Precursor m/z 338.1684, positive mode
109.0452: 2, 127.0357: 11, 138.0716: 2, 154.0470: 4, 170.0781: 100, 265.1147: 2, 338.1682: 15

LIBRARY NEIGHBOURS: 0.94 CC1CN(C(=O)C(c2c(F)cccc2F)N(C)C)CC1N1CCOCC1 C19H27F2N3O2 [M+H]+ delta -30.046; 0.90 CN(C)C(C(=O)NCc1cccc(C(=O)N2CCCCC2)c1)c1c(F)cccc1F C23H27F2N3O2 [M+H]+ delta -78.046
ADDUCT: [M+H]+
CANDIDATE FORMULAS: C18H25FNO2P (+1.3 ppm), C17H21F2N3O2 (+2.8 ppm), C19H28ClNS (-5.9 ppm); 35 CHNOPSFCl formulas within 10 ppm
FORMULA: C17H21F2N3O2
FRAGMENTS: 170.0781 C9H10F2N+, 154.0470 C8H6F2N+, 127.0357 C7H5F2+
GROUPS: amide, lactam, tertiary amine, benzene ring, piperazine, aryl fluoride
SMILES: c1(F)cccc(F)c1C(C(=O)N1CCN(C2CC2)C(=O)C1)N(C)C
INSTRUMENT: Bruker timsTOF Pro 2
COLLISION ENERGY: 20/40/60 eV combined
CCS: 172.7
